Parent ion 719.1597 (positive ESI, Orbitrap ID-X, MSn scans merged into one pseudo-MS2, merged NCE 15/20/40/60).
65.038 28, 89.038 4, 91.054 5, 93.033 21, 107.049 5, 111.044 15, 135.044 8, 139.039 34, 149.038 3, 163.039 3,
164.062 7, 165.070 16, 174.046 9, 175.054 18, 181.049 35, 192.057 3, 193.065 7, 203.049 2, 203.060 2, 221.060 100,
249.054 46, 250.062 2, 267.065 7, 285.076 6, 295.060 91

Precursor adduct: [M+H]+
Which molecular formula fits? C36H30O16
Biosynthetic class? Shikimates and Phenylpropanoids / Lignans
Which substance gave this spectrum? Rabdosiin
Annotation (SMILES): O=C(OC(Cc1ccc(O)c(O)c1)C(=O)O)C1=Cc2cc(O)c(O)cc2C(c2ccc(O)c(O)c2)C1C(=O)OC(Cc1ccc(O)c(O)c1)C(=O)O
Family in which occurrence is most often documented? Boraginaceae
